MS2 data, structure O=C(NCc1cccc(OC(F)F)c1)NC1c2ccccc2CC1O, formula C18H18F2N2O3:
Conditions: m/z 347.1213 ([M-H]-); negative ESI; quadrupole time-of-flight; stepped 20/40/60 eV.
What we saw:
120.047  40
130.066  100 <C9H8N->
131.063  4
146.060  7 <C9H8NO->
148.043  6
148.077  24 <C9H10NO->
170.043  28 <C8H6F2NO->
174.056  3 <C10H8NO2->
198.037  74 <C9H6F2NO2->
319.127  3 <C17H17F2N2O2->
329.111  54 <C18H15F2N2O2->
Ion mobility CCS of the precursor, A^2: 178.0
